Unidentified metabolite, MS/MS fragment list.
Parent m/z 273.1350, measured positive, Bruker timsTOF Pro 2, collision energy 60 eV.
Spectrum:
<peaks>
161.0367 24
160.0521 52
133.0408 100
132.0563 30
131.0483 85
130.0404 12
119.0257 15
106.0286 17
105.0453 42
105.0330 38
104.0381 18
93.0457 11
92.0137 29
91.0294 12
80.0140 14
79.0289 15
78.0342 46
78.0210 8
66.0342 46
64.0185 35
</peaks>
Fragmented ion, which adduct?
[M+H]+
Which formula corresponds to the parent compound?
C14H16N4O2
Canonical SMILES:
Cc1noc2ncc(-c3nnc(CC(C)(C)C)o3)cc12
